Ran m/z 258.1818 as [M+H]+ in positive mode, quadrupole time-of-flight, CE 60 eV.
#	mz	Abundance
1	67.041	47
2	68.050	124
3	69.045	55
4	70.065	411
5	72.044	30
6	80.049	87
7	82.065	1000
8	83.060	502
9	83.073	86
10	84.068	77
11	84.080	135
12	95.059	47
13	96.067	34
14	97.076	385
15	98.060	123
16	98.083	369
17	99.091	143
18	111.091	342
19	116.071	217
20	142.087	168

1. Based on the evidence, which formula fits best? C12H23N3O3
2. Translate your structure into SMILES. COCC(=O)N1CCN(CC(=O)NC(C)C)CC1
